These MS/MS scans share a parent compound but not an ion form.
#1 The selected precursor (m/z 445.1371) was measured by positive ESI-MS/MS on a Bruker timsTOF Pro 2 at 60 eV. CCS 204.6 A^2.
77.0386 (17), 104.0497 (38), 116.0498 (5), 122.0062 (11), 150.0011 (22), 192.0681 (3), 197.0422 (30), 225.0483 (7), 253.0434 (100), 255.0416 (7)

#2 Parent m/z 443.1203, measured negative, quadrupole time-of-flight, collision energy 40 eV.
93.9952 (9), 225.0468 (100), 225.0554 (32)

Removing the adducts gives 444.1298 from 445.1371 as [M+H]+, 444.1276 from 443.1203 as [M-H]-.
formula	C21H24N4O3S2
fragments	from the [M+H]+ precursor, 253.0434 C14H9N2OS+, 225.0483 C13H9N2S+, 77.0386 C6H5+
smiles	CS(=O)(=O)N1CCC(CNC(=O)c2cn(-c3ccccc3)nc2-c2cccs2)CC1
